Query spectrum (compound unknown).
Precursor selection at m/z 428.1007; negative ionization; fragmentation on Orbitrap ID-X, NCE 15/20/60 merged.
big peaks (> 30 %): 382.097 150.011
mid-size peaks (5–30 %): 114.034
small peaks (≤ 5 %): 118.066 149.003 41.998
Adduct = [M+HCOO]-
Formula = C20H18ClN3O3
Smiles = CC(NC(=O)c1cc2cc(Cl)ccc2[nH]1)c1cccc(N2CCOC2=O)c1
